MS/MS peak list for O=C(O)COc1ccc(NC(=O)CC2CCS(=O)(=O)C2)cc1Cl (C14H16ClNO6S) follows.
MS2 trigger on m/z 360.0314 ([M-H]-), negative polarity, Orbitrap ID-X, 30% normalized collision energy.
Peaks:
# dominant
301.0181 [C12H12ClNO4S-] / 302.0261 [C12H13ClNO4S-]
# intermediate
167.9859 [C7H3ClNO2-]
# minor
64.9702 [HO2S-] / 316.0416 [C13H15ClNO4S-]
